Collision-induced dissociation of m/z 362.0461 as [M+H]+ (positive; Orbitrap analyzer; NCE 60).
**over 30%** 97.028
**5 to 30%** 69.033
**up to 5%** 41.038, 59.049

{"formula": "C14H16ClNO6S", "fragments": "97.028 C5H5O2+, 69.033 C4H5O+", "smiles": "COCCOc1ccc(Cl)cc1S(=O)(=O)NC(=O)C1=COCC1"}
